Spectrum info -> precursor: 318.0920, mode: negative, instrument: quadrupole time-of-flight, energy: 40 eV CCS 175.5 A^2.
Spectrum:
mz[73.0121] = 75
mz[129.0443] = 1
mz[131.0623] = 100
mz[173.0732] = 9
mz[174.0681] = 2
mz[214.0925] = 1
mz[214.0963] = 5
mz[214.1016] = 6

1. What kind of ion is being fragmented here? [M-H]-
2. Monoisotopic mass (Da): 319.0991
3. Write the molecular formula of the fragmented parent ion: C15H16N3O3S-
4. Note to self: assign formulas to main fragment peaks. 173.0732 C10H9N2O-, 131.0623 C8H7N2-, 73.0121 C3H5S-
5. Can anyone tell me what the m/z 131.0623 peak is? C8H7N2-
6. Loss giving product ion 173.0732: C5H7NO2S
7. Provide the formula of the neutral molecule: C15H17N3O3S
8. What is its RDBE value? 9
9. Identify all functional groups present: carboxylic acid; amide; thioether; pyridine; imidazole
10. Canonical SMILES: Cc1cccc2nc(C(=O)N3CCSCC3CC(=O)O)cn12
